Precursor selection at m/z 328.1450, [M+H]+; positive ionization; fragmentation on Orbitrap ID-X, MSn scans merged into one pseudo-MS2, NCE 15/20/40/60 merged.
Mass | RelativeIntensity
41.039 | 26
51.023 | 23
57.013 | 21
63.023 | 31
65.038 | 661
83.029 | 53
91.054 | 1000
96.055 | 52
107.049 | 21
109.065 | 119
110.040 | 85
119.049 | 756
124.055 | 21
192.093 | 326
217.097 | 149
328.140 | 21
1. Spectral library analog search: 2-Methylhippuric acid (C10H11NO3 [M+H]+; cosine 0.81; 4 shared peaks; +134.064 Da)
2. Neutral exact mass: 327.1383
3. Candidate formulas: C18H18FN3O2 (-1.8 ppm), C9H20F2N7O2P (-2.1 ppm), C12H23ClFN3O4 (+4.9 ppm); 23 CHNOPSFCl formulas within 5 ppm
4. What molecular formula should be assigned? C18H18FN3O2
5. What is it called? N-(4-fluorophenyl)-3-[(2-methylbenzoyl)hydrazono]butanamide
6. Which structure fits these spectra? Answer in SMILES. N(N=C(C)CC(=O)Nc1ccc(F)cc1)C(=O)c1ccccc1C
